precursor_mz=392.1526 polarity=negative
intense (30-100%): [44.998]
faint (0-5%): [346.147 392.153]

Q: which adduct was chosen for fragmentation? [M+HCOO]-. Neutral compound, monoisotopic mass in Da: 347.1555. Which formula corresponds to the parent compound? C19H25NO3S. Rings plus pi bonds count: 8. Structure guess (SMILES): COc1ccc(CCC(=O)NCCC(CCO)c2cccs2)cc1. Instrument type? Orbitrap ID-X. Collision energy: NCE 15/20/60 merged.
